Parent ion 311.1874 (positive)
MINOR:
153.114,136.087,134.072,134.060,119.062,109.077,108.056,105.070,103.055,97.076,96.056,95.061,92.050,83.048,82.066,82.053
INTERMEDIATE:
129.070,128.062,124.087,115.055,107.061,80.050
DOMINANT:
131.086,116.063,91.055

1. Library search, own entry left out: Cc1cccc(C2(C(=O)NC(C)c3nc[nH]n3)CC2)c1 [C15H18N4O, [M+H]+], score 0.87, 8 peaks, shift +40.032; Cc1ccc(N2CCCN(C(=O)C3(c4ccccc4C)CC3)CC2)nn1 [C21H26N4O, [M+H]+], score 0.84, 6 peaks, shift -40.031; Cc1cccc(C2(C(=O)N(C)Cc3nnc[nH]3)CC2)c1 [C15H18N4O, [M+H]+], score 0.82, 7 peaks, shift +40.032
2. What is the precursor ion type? [M+H]+
3. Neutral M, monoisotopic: 310.1794
4. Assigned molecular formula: C18H22N4O
5. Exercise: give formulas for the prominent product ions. 131.086 C10H11+; 129.070 C10H9+; 116.063 C9H8+; 115.055 C9H7+; 91.055 C7H7+
6. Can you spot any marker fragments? 91.055 = benzyl/tropylium
7. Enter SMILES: c1(NC(=O)Cc2ccc3c(c2)CCC3)cn[nH]c1C1CCNC1
8. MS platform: Bruker timsTOF Pro 2
9. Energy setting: 60 eV
10. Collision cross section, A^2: 176.1
